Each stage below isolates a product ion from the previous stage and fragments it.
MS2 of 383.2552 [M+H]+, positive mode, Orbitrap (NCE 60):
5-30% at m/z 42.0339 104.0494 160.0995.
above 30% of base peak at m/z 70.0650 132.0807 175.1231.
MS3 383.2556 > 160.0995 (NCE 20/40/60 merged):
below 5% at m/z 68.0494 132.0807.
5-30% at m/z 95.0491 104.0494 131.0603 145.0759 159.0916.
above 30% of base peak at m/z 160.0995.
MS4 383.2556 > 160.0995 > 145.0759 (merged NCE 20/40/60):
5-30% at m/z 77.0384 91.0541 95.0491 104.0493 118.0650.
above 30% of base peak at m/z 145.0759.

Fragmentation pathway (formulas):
C21H31N6O+ -(C11H19N4O)-> C10H12N2+ -(CH3)-> C9H9N2+
Q: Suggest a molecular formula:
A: C21H30N6O
Q: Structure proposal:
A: c1cnn(C)c1C1CN(C(=O)CCN2CCN(c3ccccc3)CC2)CC1N
